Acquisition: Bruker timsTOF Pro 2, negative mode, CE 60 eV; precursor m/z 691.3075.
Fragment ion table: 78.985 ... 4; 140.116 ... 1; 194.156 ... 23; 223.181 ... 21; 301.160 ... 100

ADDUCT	[2M-H]-
FORMULA	C15H26N2O5S
GROUPS	carboxylic acid; amide; sulfonamide; piperidine
SMILES	CS(=O)(=O)N1CCC(NC(=O)C2(C(=O)O)CCCCCC2)CC1
